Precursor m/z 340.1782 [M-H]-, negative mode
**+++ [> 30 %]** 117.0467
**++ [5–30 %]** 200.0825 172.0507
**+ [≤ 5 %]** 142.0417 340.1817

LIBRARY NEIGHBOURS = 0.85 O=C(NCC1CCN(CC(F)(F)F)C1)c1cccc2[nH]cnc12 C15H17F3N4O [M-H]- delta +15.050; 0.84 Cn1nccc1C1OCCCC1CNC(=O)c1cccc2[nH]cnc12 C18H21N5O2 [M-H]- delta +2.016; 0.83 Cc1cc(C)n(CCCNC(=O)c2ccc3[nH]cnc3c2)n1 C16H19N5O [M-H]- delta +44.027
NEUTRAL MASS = 341.1852
FORMULA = C18H23N5O2
FRAGMENTS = 200.0825 C11H10N3O-, 172.0507 C9H6N3O-, 117.0467 C7H5N2-
GROUPS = amide, tertiary amine, benzene ring, pyrrolidine, pyrazole
SMILES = CN1CCCC1C(=O)NCC1CN(C(=O)c2n[nH]c3ccccc23)C1
INSTRUMENT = Bruker timsTOF Pro 2
COLLISION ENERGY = 40 eV
CCS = 179.3
